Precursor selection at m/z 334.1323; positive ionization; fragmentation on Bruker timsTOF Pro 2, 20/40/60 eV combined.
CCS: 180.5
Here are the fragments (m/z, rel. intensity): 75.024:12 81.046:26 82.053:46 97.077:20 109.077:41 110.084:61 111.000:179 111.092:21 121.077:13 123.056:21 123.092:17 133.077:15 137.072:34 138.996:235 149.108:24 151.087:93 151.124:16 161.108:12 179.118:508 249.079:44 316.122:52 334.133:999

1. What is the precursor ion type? [M+H]+
2. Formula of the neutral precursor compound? C17H20ClN3O2
3. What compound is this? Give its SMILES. CCn1ccnc1C1OCCCC1NC(=O)c1cccc(Cl)c1
